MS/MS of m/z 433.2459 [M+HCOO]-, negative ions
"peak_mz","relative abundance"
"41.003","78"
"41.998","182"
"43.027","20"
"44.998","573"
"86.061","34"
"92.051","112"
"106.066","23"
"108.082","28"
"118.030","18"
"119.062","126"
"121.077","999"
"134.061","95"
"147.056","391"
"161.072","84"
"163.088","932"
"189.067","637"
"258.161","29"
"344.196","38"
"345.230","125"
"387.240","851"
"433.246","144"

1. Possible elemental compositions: C21H32N4O3 (+0.7 ppm), C19H34F2N4S (+1.2 ppm), C11H30F2N10O3 (+1.7 ppm), C20H37ClN2O3 (-4.1 ppm), C14H29FN10O2 (+4.6 ppm); 19 CHNOPSFCl formulas within 5 ppm
2. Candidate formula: C21H32N4O3
3. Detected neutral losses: CH2O2 (formic acid from the adduct) to 387.240
4. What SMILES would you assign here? CC(=O)Nc1cccc(CNC(=O)NCC2(N3CCOCC3)CCCCC2)c1
5. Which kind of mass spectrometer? Orbitrap ID-X, MSn scans merged into one pseudo-MS2
6. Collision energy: stepped or merged NCE 15/20/40/60
